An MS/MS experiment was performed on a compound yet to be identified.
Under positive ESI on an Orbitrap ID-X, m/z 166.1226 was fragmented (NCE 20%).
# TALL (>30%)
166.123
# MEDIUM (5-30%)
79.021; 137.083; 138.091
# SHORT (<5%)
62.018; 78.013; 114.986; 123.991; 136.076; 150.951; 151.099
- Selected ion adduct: [M]+
- What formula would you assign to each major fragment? 138.091 C8H12NO+, 137.083 C8H11NO+
- Neutral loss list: C2H4 (ethylene) to 138.091
- Elemental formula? C10H16NO+
- Is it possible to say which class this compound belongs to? Aniline and substituted anilines
- What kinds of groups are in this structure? phenol; quaternary ammonium; benzene ring
- Structure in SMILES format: CC[N+](C)(C)c1cccc(O)c1
- What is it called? edrophonium
